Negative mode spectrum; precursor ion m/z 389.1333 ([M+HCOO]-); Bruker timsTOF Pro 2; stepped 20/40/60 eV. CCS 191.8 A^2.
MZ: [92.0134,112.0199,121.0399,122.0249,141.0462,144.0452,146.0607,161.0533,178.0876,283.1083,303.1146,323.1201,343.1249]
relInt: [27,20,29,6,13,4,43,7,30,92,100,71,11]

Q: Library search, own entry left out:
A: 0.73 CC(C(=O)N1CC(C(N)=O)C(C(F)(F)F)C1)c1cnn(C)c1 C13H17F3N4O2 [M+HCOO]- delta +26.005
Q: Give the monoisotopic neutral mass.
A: 344.1348
Q: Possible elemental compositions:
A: C16H19F3N2O3 (+0.9 ppm), C18H23ClF2O2 (-1.1 ppm), C12H15F3N8O (+8.7 ppm); 70 CHNOPSFCl formulas within 10 ppm
Q: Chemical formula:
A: C16H19F3N2O3
Q: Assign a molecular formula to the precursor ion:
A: C17H20F3N2O5-
Q: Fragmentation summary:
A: 323.1201 C16H17F2N2O3-; 303.1146 C16H16FN2O3-; 283.1083 C16H15N2O3-
Q: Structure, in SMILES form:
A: COc1ccccc1CCC(=O)N1CC(C(N)=O)C(C(F)(F)F)C1
